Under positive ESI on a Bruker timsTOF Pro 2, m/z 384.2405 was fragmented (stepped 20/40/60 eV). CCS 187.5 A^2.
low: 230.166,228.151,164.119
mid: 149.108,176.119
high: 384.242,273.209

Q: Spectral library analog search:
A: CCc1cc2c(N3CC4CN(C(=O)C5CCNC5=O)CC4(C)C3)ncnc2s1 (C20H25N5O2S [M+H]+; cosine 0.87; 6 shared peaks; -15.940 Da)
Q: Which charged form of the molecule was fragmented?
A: [M+H]+
Q: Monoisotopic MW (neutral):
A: 383.2321
Q: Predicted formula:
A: C21H29N5O2
Q: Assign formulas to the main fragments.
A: 273.209 C16H25N4+, 230.166 C14H20N3+, 228.151 C14H18N3+, 176.119 C10H14N3+, 149.108 C9H13N2+
Q: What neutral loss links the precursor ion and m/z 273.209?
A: C5H5NO2
Q: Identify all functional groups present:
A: amide; lactam; pyrrolidine; pyrimidine
Q: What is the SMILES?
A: Cc1nc2c(c(N3CC4CN(C(=O)C5CCNC5=O)CC4(C)C3)n1)CCCC2
